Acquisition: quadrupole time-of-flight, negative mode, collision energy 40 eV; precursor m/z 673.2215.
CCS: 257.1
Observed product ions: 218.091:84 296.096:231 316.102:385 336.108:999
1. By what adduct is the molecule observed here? [2M-H]-
2. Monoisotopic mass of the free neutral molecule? 337.1150
3. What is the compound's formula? C15H14F3N5O
4. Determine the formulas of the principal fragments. 336.108 C15H13F3N5O-, 316.102 C15H12F2N5O-, 296.096 C15H11FN5O-
5. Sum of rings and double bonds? 10
6. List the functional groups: amide, nitrile, piperidine, imidazole, trifluoromethyl
7. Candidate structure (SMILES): N#Cc1cc(C(=O)N2CCCC(c3ncc(C(F)(F)F)[nH]3)C2)c[nH]1
